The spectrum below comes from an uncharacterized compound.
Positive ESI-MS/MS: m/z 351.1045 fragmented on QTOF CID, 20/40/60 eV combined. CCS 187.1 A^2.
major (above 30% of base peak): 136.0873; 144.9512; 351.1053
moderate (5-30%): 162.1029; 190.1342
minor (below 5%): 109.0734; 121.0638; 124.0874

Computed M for [M+H]+: 351.1045 - 1.0073 = 350.0972
Neutral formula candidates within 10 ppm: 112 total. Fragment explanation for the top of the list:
C16H19ClN4OS +1.2 ppm, 98%
C12H20FN4O3PS -1.6 ppm, 100%
C15H19N4O2PS +1.7 ppm, 100%
Candidates C16H19ClN4OS and C15H19N4O2PS explain the spectrum equally; C16H19ClN4OS is correct (+1.2 ppm, RDBE 9).
Proposed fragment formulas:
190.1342 C11H16N3+, loss of C5H4ClNOS
162.1029 C9H12N3+, loss of C7H8ClNOS
144.9512 C5H2ClOS+, loss of C11H18N4
136.0873 C7H10N3+, loss of C9H10ClNOS
124.0874 C6H10N3+, loss of C10H10ClNOS
Record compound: 3-chloro-N-[1-(6-ethylpyrimidin-4-yl)piperidin-4-yl]thiophene-2-carboxamide [C16H19ClN4OS] CCc1cc(N2CCC(NC(=O)c3sccc3Cl)CC2)ncn1
